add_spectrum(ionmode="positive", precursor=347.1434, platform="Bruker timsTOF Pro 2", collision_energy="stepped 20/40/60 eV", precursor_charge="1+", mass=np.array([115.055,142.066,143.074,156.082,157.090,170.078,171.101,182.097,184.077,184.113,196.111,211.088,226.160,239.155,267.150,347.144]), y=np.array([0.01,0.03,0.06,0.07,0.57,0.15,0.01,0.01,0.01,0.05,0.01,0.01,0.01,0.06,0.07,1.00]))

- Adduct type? [M+H]+
- Which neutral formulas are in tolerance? C12H28Cl2N4OS (+0.1 ppm), C18H22N2O3S (+2.9 ppm), C10H27ClN6OS2 (-4.3 ppm), C21H18F4 (+4.8 ppm), C14H28ClFO4S (-5.7 ppm); 79 CHNOPSFCl formulas within 10 ppm
- Which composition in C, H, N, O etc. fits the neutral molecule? C18H22N2O3S
- Determine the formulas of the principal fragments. 267.150 C17H19N2O+, 239.155 C16H19N2+, 143.074 C10H9N+, 142.066 C10H8N+
- Sum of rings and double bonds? 9
- Structure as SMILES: Cc1ccc2cc(C(=O)N3CCCCC3CS(C)(=O)=O)ccc2n1
